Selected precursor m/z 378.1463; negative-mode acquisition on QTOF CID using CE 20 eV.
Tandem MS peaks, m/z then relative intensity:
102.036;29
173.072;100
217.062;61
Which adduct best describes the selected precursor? [M-H]-. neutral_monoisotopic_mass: 379.1532. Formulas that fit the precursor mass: C21H27ClFNS (-0.3 ppm), C21H21N3O4 (+1.0 ppm), C10H24ClF2N7O4 (-2.8 ppm), C17H23FN5O2P (-9.9 ppm); 94 CHNOPSFCl formulas within 10 ppm. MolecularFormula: C21H21N3O4. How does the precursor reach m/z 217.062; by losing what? C10H11NO. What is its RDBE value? 13. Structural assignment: CCn1nc(C(=O)OCC(=O)Nc2cc(C)ccc2C)c2ccccc2c1=O.
